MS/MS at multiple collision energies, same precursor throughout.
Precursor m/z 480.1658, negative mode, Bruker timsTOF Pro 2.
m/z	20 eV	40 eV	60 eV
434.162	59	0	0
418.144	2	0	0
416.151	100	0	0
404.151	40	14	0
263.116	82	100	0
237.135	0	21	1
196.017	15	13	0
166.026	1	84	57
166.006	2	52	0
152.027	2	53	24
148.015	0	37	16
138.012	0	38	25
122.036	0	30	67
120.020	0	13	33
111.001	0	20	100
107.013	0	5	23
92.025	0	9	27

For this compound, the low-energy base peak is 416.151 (C20H23ClN5O3-) and the high-energy base peak is 111.001 (C6H4Cl-).
Adduct: [M+HCOO]-
Fragments: 434.162 C20H25ClN5O4-, 416.151 C20H23ClN5O3-, 404.151 C19H23ClN5O3-, 263.116 C12H15N4O3-, 237.135 C11H17N4O2-, 196.017 C9H7ClNO2-, 166.006 C8H5ClNO-, 152.027 C8H7ClN-
Formula: C20H26ClN5O4
Smiles: CC1CN(C(=O)Cn2cc(NC(=O)NC(CO)c3ccc(Cl)cc3)cn2)CC(C)O1
Name: 1-[1-(4-chlorophenyl)-2-hydroxyethyl]-3-{1-[2-(2,6-dimethylmorpholin-4-yl)-2-oxoethyl]-1H-pyrazol-4-yl}urea
